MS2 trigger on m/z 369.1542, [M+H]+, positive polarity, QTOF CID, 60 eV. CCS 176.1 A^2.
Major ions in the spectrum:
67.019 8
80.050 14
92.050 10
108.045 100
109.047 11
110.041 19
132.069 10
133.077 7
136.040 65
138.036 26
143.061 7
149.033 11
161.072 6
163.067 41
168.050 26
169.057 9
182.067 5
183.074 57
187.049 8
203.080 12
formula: C17H19F3N4O2
smiles: Cc1cc(C(=O)N(C)CC2CCc3nc(C(F)(F)F)cn3C2)cc(O)n1
